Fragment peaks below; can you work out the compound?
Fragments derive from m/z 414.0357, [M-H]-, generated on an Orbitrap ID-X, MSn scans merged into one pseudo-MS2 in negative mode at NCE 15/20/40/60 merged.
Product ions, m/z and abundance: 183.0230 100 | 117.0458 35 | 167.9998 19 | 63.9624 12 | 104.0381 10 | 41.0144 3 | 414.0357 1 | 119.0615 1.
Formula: C16H18ClN3O4S2
Groups: aniline nitrogen, sulfonamide, benzene ring, aryl chloride
Smiles: CN1c2ccccc2N(CCNS(=O)(=O)Cc2ccc(Cl)cc2)S1(=O)=O
